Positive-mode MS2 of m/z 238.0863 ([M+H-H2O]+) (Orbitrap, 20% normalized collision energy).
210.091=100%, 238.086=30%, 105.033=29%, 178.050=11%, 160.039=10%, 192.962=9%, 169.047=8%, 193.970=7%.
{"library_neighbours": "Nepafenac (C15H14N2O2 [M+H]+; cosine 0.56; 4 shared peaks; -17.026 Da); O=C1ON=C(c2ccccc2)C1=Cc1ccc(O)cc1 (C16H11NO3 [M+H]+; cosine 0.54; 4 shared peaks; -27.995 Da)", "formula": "C15H13NO3", "precursor_ion": "C15H12NO2+", "fragments": "210.091 C14H12NO+; 160.039 C9H6NO2+; 105.033 C7H5O+", "diagnostic_ions": "105.033 = benzoyl", "class": "Benzenoids > Benzene and substituted derivatives > Benzophenones", "name": "Amfenac", "smiles": "Nc1c(CC(=O)O)cccc1C(=O)c1ccccc1"}
